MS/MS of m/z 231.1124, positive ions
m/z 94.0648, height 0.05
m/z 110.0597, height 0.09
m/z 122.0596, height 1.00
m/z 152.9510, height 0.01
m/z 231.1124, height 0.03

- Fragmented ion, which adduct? [M+H]+
- Deduce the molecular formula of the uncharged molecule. C13H14N2O2
- Which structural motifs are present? phenol; aniline nitrogen; benzene ring
- Putative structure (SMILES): Nc1ccc(O)c(Cc2cc(N)ccc2O)c1
- Assigned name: 2,2'-Methylenebis(4-aminophenol)
- Which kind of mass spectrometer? Orbitrap ID-X
- Which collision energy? NCE 30%
